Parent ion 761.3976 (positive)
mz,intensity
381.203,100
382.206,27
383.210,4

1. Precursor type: [2M+H]+
2. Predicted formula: C20H24N6O2
3. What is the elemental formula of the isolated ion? C40H49N12O4+
4. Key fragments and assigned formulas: 381.203 C20H25N6O2+
5. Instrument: Bruker timsTOF Pro 2
6. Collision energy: 20 eV
7. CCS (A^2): 261.7
